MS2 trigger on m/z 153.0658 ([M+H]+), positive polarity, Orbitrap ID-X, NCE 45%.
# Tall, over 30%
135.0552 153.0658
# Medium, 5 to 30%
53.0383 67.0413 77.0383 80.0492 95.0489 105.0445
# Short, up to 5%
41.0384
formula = C7H8N2O2
smiles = O=C(O)c1n[nH]c2c1CCC2
